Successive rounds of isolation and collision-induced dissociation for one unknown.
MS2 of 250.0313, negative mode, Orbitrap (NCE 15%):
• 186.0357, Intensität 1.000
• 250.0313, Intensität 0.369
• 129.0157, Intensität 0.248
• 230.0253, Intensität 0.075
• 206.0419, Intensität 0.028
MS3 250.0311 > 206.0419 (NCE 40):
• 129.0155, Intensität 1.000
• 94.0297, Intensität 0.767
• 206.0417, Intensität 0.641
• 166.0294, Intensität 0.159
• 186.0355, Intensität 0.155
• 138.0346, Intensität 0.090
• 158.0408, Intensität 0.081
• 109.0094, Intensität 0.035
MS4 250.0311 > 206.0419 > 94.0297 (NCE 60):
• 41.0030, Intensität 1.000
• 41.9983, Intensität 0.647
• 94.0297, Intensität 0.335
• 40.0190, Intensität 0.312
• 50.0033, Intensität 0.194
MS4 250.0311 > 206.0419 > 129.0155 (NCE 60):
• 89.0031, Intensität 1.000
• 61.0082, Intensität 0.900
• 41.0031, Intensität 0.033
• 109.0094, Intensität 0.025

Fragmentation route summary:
C12H6F2NO3- -(CO2)-> C11H6F2NO- -(C6H2F2)-> C5H4NO-
C12H6F2NO3- -(CO2)-> C11H6F2NO- -(C5H3N)-> C6H3F2O-
adduct	[M-H]-
formula	C12H7F2NO3
smiles	O=C(O)c1ccnc(Oc2ccc(F)cc2F)c1
